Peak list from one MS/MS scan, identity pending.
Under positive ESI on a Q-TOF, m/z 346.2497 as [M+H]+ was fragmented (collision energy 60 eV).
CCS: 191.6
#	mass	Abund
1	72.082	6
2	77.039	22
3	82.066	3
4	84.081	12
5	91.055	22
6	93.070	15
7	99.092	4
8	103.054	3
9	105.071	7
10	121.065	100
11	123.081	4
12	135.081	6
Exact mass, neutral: 345.2416
Precursor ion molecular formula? C20H32N3O2+
What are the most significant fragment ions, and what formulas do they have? 121.065 C8H9O+; 91.055 C7H7+; 77.039 C6H5+
What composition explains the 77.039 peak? C6H5+
The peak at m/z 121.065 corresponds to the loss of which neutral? C12H23N3O
Informative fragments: 91.055 = benzyl/tropylium; 84.081 = tetrahydropyridinium (piperidine type); 77.039 = phenyl
What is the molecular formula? C20H31N3O2
double_bond_equivalents: 7
Substructures: tertiary amine; urea; benzene ring; piperidine
Can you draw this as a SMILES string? c1(C)ccc(CNC(=O)N2CCN3CCC2CC3)c(OCC(C)C)c1
